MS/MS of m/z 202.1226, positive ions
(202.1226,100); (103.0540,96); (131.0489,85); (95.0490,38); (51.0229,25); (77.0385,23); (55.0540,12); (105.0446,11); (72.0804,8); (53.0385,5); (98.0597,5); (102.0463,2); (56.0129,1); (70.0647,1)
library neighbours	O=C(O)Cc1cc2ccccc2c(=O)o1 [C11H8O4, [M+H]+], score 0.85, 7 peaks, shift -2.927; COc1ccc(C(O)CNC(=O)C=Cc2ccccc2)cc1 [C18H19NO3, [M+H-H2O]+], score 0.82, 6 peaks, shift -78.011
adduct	[M+H]+
formula	C13H15NO
precursor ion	C13H16NO+
fragments	131.0489 C9H7O+, 103.0540 C8H7+, 95.0490 C6H7O+, 77.0385 C6H5+, 51.0229 C4H3+
neutral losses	C4H9N (pyrrolidine) to 131.0489
np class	Alkaloids > Lysine alkaloids
smiles	O=C(C=Cc1ccccc1)N1CCCC1
name	1-Cinnamoylpyrrolidine
main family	Piperaceae
instrument	Orbitrap ID-X, MSn scans merged into one pseudo-MS2
collision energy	NCE 20/40/45/60 merged
